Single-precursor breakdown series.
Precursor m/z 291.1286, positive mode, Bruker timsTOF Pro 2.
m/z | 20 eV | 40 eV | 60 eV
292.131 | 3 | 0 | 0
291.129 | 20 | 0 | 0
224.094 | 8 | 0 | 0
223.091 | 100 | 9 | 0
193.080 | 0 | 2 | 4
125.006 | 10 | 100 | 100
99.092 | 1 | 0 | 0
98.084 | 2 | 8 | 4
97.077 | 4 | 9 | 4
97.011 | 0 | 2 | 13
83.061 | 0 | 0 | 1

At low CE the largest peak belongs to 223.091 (C11H15N2OS+); by high CE, 125.006 (C6H5OS+) is largest.
Selected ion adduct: [M+H]+
What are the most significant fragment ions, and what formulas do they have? 223.091 C11H15N2OS+, 125.006 C6H5OS+, 97.011 C5H5S+
Empirical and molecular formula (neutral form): C14H18N4OS
Which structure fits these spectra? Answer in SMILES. Cc1ccc(C(=O)N2CCN(C)C(c3ncc[nH]3)C2)s1
